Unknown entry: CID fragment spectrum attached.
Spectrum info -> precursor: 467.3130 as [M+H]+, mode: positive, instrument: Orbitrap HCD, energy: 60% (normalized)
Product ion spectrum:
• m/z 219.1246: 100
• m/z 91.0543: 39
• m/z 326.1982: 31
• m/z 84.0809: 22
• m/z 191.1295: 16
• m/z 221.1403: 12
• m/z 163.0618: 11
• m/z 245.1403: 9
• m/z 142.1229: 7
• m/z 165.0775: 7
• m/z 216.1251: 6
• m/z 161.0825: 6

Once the [M+H]+ adduct is accounted for, M = 467.3130 - 1.0073 = 466.3057 Da.
Formula: C26H38N6O2, +0.2 ppm, RDBE 11 (one of 36 candidates at 5 ppm).
Reading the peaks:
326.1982 C18H24N5O+, loss of C8H15NO
245.1403 C13H17N4O+, loss of C13H22N2O
221.1403 C11H17N4O+, loss of C15H22N2O
219.1246 C11H15N4O+, loss of C15H24N2O
216.1251 C11H14N5+, loss of C15H25NO2
191.1295 C10H15N4+, loss of C16H24N2O2
142.1229 C8H16NO+, loss of C18H23N5O
91.0543 C7H7+, loss of C19H32N6O2; benzyl/tropylium
84.0809 C5H10N+, loss of C21H29N5O2
Interpreted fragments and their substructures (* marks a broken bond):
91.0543 *Cc1ccccc1
Assigned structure CC(C)CNc1nc(N2CCN(CC3CCCOC3)CC2)ncc1C(=O)NCc1ccccc1; molecular formula C26H38N6O2.
